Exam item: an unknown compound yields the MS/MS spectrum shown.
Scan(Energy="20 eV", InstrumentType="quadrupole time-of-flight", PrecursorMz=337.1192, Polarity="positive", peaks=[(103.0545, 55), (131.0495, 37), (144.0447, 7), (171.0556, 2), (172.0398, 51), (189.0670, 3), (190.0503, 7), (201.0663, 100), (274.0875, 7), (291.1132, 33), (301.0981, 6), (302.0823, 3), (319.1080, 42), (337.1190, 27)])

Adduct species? [M+H]+. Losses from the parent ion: H2O (water) to 319.1080. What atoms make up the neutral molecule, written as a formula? C19H16N2O4. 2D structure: c1cccc2cc(C(=O)NCC(C(=O)O)c3ccccc3)[nH]c(=O)c12.
